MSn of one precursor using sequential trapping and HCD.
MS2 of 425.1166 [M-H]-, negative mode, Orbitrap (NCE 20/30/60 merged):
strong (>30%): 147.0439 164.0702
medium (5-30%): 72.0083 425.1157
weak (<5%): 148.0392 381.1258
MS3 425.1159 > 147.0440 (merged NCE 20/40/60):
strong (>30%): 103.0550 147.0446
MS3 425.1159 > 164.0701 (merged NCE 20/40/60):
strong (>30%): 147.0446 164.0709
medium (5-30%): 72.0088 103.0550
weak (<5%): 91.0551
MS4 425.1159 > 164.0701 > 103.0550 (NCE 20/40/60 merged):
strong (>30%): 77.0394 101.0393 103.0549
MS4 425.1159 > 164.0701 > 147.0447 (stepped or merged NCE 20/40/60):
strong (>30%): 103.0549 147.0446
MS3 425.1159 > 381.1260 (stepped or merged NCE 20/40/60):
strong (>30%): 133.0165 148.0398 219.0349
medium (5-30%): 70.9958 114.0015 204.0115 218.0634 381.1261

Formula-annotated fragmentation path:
C22H21N2O5S- -(C13H14N2O3S)-> C9H7O2-
C22H21N2O5S- -(CO2)-> C21H21N2O3S-
{"formula": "C22H22N2O5S", "smiles": "COc1cccc(-c2nc(CC(=O)NC(Cc3ccccc3)C(=O)O)cs2)c1OC"}
